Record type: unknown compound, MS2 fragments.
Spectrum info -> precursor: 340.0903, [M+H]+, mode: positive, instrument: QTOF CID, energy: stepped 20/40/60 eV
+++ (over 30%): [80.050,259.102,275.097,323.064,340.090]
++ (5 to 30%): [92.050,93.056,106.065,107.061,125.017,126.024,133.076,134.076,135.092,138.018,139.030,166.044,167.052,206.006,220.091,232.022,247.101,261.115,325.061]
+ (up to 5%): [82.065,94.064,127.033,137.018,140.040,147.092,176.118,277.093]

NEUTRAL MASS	339.0824
PRECURSOR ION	C13H18N5O2S2+
FRAGMENTS	323.064 C13H15N4O2S2+, 261.115 C13H17N4S+, 259.102 C13H15N4S+, 166.044 C7H8N3S+, 106.065 C7H8N+, 93.056 C6H7N+, 92.050 C6H6N+, 80.050 C5H6N+
NEUTRAL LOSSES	H3N (ammonia) to 323.064
FORMULA	C13H17N5O2S2
RDBE	8
GROUPS	tertiary amine, sulfonamide, pyridine, piperazine, thiazole
SMILES	c1(S(N)(=O)=O)cnc(N2CCN(Cc3ccncc3)CC2)s1
